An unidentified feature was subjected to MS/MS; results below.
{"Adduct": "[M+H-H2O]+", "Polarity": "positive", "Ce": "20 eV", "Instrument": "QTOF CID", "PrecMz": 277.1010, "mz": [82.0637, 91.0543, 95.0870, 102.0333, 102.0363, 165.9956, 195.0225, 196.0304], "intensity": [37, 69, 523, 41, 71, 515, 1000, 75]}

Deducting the [M+H-H2O]+ adduct from the precursor gives 277.1010 + 17.0033 = 294.1043 Da.
Taking C14H18N2O3S from the 39 candidates at 10 ppm (+1.6 ppm error, RDBE 7).
Can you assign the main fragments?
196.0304 C8H8N2O2S+, loss of C6H9
195.0225 C8H7N2O2S+, loss of C6H10
165.9956 C7H4NO2S+, loss of C7H13N
102.0363 C4H8NS+, loss of C10H9NO2
102.0333 C7H4N+, loss of C7H13NO2S
95.0870 C7H11+, loss of C7H6N2O2S
91.0543 C7H7+, loss of C7H10N2O2S
82.0637 C5H8N+, loss of C9H9NO2S
Possible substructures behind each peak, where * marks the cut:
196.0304 *CNS(=O)(=O)c1ccc(C#N)cc1
195.0225 *CNS(=O)(=O)c1ccc(C#N)cc1
165.9956 *S(=O)(=O)c1ccc(C#N)cc1
102.0333 *c1ccc(C#N)cc1
Here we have 4-cyano-N-[(3-hydroxycyclohexyl)methyl]benzene-1-sulfonamide, C14H18N2O3S, whose SMILES is N#Cc1ccc(S(=O)(=O)NCC2CCCC(O)C2)cc1.
